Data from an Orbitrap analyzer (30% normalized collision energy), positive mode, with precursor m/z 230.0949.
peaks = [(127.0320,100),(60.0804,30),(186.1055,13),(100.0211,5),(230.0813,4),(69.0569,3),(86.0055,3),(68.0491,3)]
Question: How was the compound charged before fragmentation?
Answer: [M]+
Question: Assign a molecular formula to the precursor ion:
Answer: C9H16N3O2S+
Question: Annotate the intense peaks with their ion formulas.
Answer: 186.1055 C8H16N3S+; 127.0320 C5H7N2S+; 60.0804 C3H10N+
Question: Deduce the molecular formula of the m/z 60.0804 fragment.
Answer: C3H10N+
Question: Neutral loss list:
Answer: CO2 (carbon dioxide) to 186.1055
Question: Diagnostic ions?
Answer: 60.0804 = protonated trimethylamine
Question: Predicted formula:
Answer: C9H16N3O2S+
Question: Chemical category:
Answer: Organic acids and derivatives > Carboxylic acids and derivatives > Amino acids, peptides, and analogues
Question: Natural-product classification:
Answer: Alkaloids > Histidine alkaloids
Question: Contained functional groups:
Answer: carboxylic acid, quaternary ammonium, imidazole
Question: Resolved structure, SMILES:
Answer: C[N+](C)(C)C(Cc1c[nH]c(=S)[nH]1)C(=O)O
Question: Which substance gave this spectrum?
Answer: trimethyl-[(2S)-1-oxidanyl-1-oxidanylidene-3-(2-sulfanylidene-1,3-dihydroimidazol-4-yl)propan-2-yl]azanium
